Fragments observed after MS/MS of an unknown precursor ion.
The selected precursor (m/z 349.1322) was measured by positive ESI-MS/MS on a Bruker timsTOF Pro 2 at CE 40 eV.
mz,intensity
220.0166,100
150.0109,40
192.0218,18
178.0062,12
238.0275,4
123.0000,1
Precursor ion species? [M+H]+
Which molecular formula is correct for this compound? C18H21ClN2O3
functional_groups: amide, benzene ring, piperidine, aryl chloride
SMILES: CCOC1CCN(C(=O)c2nc(-c3ccc(Cl)cc3)oc2C)CC1
